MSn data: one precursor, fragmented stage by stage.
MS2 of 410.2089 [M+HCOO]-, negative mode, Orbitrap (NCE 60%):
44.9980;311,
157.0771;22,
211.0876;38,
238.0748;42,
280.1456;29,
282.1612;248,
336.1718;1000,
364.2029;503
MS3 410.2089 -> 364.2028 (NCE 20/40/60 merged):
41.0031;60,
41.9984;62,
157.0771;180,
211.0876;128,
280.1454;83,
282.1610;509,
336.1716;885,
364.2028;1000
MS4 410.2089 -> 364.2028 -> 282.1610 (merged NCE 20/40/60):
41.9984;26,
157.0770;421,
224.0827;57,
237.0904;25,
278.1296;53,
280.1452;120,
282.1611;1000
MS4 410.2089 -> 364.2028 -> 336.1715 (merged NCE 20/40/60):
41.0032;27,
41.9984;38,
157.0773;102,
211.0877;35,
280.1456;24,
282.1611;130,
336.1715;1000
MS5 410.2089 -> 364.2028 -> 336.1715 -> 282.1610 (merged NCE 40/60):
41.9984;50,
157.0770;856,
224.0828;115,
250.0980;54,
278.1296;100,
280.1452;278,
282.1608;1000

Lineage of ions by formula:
C23H28N3O4- -(CH2O2)-> C22H26N3O2- -(C5H6O)-> C17H20N3O-
C23H28N3O4- -(CH2O2)-> C22H26N3O2- -(C2H4)-> C20H22N3O2- -(C3H2O)-> C17H20N3O-
Question: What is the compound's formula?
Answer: C22H27N3O2
Question: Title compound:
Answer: N-[5-(AZEPANE-1-CARBONYL)-2-METHYLQUINOLIN-7-YL]CYCLOBUTANECARBOXAMIDE
Question: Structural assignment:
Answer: Cc1ccc2c(C(=O)N3CCCCCC3)cc(NC(=O)C3CCC3)cc2n1
